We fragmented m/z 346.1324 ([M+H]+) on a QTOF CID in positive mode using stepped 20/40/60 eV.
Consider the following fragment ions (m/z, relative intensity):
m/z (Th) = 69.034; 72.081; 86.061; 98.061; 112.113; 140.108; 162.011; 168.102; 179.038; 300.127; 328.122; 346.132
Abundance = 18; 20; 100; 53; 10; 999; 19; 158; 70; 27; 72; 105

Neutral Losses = H2O (water) to 328.122
Formula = C18H20ClN3O2
Smiles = CC(C)C(C(=O)Nc1ccc2c(Cl)cccc2n1)N1CCCC1=O
